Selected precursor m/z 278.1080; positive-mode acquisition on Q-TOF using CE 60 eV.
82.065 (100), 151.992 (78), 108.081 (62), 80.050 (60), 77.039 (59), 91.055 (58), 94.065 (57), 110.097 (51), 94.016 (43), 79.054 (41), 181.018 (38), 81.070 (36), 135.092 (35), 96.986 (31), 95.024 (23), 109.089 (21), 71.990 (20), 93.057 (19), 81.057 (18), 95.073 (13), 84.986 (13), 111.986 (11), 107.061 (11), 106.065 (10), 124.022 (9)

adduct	[M+H]+
candidate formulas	C9H13F6N3 (-2.3 ppm), C12H15N5OS (+3.6 ppm), C6H18Cl2FN7 (+8.1 ppm); 26 CHNOPSFCl formulas within 10 ppm
formula	C12H15N5OS
fragments	151.992 C5H2N3OS+, 110.097 C7H12N+, 108.081 C7H10N+, 94.065 C6H8N+, 91.055 C7H7+, 82.065 C5H8N+, 80.050 C5H6N+, 77.039 C6H5+
smiles	c1cc(-c2nnc(N3CCCC34CCNC4)s2)no1
name	1-[5-(1,2-oxazol-3-yl)-1,3,4-thiadiazol-2-yl]-1,7-diazaspiro[4.4]nonane
